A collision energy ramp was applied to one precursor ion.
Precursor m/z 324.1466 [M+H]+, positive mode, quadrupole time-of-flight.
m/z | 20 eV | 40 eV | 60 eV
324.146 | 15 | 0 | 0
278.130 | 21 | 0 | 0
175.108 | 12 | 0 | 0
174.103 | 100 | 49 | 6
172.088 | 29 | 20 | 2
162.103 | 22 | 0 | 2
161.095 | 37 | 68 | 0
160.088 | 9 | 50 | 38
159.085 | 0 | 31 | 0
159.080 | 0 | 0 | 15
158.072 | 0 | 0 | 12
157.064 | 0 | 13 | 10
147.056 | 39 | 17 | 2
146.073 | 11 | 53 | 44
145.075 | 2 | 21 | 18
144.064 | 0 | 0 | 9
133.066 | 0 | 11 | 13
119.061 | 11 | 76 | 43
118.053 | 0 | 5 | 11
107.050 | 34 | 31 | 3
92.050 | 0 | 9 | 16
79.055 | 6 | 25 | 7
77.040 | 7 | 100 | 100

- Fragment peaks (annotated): 158.072 C9H8N3+; 107.050 C7H7O+; 92.050 C6H6N+; 79.055 C6H7+; 77.040 C6H5+
- Best-fit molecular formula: C17H17N5O2
- Please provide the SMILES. CCc1nnnn1-c1ccccc1NC(=O)COc1ccccc1
